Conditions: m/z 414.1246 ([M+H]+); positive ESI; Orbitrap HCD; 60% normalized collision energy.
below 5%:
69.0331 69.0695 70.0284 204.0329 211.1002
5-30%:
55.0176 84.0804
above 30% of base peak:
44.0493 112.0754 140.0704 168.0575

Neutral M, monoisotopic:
413.1176
Formula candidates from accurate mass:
C18H24ClN3O4S (-0.7 ppm), C10H18F6N7O2P (+2.3 ppm), C11H24ClN9O2S2 (-2.3 ppm), C17H22ClFN5O2P (-2.5 ppm); 95 CHNOPSFCl formulas within 5 ppm
MolecularFormula:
C18H24ClN3O4S
SMILES:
Cc1ccc(Cl)cc1N1CCN(S(=O)(=O)CCN2C(=O)CCCC2=O)CC1
